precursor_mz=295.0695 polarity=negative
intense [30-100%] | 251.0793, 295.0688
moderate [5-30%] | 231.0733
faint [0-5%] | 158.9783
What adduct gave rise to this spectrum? [M-H]-
Provide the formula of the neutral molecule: C14H11F3N2O2
Major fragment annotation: 251.0793 C13H10F3N2-, 231.0733 C13H9F2N2-
Can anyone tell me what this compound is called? Flunixin
Tentative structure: Cc1c(Nc2ncccc2C(=O)O)cccc1C(F)(F)F
Instrument: Orbitrap ID-X
Collision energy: NCE 20%
